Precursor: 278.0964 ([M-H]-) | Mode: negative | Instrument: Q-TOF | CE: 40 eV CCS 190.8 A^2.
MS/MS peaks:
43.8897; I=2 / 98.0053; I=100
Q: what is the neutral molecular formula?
C13H17N3O2S
Proposed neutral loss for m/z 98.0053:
C9H12N2O2
Sum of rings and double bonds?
7
Which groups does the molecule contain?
amide; thiazole
Candidate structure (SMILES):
CCC(NC(=O)c1cnc(C)s1)c1c(C)noc1C
